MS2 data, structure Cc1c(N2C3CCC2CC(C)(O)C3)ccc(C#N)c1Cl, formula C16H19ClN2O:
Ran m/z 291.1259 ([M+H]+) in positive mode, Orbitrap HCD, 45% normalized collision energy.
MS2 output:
S (above 30% of base peak) | 43.0179 [C2H3O+] 79.0542 [C6H7+] 81.0699 [C6H9+] 107.0856 [C8H11+] 167.0374 [C8H8ClN2+] 179.0375 [C9H8ClN2+] 193.0531 [C10H10ClN2+] 233.0846 [C13H14ClN2+]
M (5-30%) | 55.0543 [C4H7+] 67.0543 [C5H7+] 91.0543 [C7H7+] 105.0700 [C8H9+] 142.0528 [C9H6N2+] 177.0220 [C9H6ClN2+] 191.0374 [C10H8ClN2+] 217.0533 [C12H10ClN2+] 231.0690 [C13H12ClN2+] 273.1162 [C16H18ClN2+] 291.1268 [C16H20ClN2O+]
